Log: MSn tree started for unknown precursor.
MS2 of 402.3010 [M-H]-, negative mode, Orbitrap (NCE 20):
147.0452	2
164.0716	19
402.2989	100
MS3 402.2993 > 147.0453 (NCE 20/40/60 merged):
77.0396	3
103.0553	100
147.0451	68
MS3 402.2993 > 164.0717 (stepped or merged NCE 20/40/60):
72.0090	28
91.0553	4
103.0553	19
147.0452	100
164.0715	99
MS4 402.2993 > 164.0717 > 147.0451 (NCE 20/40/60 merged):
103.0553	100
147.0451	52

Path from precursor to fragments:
C25H40NO3- -(C16H33NO)-> C9H7O2-
C25H40NO3- -(C16H30O)-> C9H10NO2- -(H3N)-> C9H7O2-
Question: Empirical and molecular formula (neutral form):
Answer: C25H41NO3
Question: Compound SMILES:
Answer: C(CCCCCCC(C)C)CCCCCC(=O)NC(Cc1ccccc1)C(=O)O
